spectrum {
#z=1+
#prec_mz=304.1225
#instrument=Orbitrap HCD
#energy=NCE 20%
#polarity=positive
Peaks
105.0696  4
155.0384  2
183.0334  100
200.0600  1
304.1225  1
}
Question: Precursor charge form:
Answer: [M+H]+
Question: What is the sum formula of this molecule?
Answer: C14H17N5OS
Question: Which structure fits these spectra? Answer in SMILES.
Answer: CC(NC(=O)CSc1nc(N)cc(N)n1)c1ccccc1
